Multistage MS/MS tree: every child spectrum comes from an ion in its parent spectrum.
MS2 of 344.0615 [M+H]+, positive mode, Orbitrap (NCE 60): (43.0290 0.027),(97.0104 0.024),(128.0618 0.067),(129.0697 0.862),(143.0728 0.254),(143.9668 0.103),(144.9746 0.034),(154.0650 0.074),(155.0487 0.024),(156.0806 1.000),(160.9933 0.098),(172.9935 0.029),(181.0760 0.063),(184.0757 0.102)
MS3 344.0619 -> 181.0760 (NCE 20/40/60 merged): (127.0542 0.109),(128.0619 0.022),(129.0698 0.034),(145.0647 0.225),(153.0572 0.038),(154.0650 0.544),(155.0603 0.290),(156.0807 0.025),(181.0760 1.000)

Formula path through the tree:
C17H15ClN3OS+ -(C5H6ClNOS)-> C12H9N2+
Molecular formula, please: C17H14ClN3OS
What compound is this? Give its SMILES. O=C(CNc1cccc2ccccc12)NN=Cc1ccc(Cl)s1
